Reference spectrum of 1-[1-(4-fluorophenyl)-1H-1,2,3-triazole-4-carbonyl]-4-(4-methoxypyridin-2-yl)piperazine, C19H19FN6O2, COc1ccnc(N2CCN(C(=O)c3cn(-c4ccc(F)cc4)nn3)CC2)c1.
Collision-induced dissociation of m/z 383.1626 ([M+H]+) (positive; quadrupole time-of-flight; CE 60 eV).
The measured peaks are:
95.0302 <33%> "C6H4F+"; 107.0300 <29%>;
108.0452 <39%>; 108.0687 <8%>;
109.0465 <25%> "C7H6F+"; 122.0408 <17%>;
125.0717 <12%>; 134.0415 <100%>;
135.0502 <18%>; 136.0599 <17%>;
137.0708 <18%> "C7H9N2O+"; 146.0415 <9%>;
148.0587 <10%>; 149.0717 <17%>;
151.0877 <62%>; 161.0683 <7%>;
162.0358 <54%>; 162.0748 <9%>;
164.0517 <59%>; 177.1029 <8%>
